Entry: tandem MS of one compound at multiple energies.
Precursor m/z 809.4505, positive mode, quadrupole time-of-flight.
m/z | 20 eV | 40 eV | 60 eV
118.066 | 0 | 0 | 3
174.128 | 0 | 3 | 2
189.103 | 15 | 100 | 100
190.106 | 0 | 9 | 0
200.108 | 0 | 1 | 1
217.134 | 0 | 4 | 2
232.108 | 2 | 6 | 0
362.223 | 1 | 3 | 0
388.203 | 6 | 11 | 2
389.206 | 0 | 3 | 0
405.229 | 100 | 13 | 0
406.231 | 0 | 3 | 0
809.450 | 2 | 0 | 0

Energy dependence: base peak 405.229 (C24H29N4O2+) at low CE -> 189.103 (C11H13N2O+) at high CE.
adduct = [2M+H]+
formula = C24H28N4O2
smiles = O=C(NC(C)c1cccc(N2CCNC2=O)c1)c1cc2cc(C(C)(C)C)ccc2[nH]1
name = 5-tert-butyl-N-{1-[3-(2-oxoimidazolidin-1-yl)phenyl]ethyl}-1H-indole-2-carboxamide
